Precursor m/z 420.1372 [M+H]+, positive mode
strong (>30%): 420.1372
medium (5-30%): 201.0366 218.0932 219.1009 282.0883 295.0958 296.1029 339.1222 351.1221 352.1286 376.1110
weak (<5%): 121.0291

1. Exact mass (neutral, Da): 419.1293
2. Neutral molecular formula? C20H19F2N3O5
3. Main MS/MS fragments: 376.1110 C18H16F2N3O4+, 352.1286 C19H18N3O4+, 296.1029 C16H14N3O3+, 201.0366 C9H7F2O3+
4. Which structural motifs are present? amide, methoxy, benzene ring, morpholine
5. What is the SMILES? n1c(N2CCOCC2)oc2ccc(NC(=O)c3ccc(OC(F)F)c(OC)c3)cc12
6. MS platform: Bruker timsTOF Pro 2
7. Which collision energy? 40 eV
8. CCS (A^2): 209.8
